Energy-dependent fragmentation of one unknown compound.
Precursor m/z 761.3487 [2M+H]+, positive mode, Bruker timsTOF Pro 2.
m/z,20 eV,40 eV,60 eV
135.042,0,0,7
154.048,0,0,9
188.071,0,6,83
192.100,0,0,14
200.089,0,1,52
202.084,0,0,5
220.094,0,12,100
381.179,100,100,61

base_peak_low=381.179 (C20H24F3N2O2+); base_peak_high=220.094 (C10H13F3NO+)
fragments: 381.179 C20H24F3N2O2+, 220.094 C10H13F3NO+, 200.089 C10H12F2NO+, 192.100 C9H13F3N+, 188.071 C11H10NO2+
formula: C20H23F3N2O2
smiles: CCOc1ccc2cc(C(=O)N3CCC(C(F)(F)F)C4(CCC4)C3)[nH]c2c1
name: 6-(6-ethoxy-1H-indole-2-carbonyl)-9-(trifluoromethyl)-6-azaspiro[3.5]nonane
